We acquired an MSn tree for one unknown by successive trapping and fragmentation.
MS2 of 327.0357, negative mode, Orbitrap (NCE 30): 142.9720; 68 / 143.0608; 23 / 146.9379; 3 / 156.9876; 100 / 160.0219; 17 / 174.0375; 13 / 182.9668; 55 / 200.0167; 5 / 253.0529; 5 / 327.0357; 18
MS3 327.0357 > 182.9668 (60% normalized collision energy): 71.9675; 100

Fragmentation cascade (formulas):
C17H12ClN2OS- -(C9H8N2)-> C8H4ClOS-
1. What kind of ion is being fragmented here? [M-H]-
2. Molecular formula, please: C17H13ClN2OS
3. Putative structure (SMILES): O=C(CSc1ccc(Cl)cc1)Nc1cccc2ncccc12
4. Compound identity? 2-[(4-chlorophenyl)sulfanyl]-N-(5-quinolinyl)acetamide
